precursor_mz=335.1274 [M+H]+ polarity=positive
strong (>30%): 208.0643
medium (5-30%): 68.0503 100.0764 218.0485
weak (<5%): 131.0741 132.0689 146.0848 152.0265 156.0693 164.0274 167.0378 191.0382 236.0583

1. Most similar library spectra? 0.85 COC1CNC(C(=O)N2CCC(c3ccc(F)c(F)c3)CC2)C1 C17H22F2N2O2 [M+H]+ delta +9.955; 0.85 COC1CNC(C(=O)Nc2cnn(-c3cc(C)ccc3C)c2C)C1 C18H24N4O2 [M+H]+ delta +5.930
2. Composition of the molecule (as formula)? C16H19ClN4O2
3. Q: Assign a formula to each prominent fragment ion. 218.0485 C11H9ClN3+; 208.0643 C10H11ClN3+; 100.0764 C5H10NO+
4. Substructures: amide, methoxy, secondary amine, benzene ring, pyrrolidine, pyrazole, aryl chloride
5. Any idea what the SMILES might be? O=C(Nc1cc(C)n(-c2cccc(Cl)c2)n1)C1CC(OC)CN1
6. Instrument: Bruker timsTOF Pro 2
7. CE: 40 eV
8. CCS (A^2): 179.0
